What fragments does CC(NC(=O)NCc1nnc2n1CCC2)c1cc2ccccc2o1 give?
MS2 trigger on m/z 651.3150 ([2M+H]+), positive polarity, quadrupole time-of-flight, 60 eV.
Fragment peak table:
big peaks, > 30 %:
139.0989 145.0663 165.0776 182.1041
mid-size peaks, 5–30 %:
110.0727 122.0704
small peaks, ≤ 5 %:
211.0287
Ion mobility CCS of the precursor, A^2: 241.2
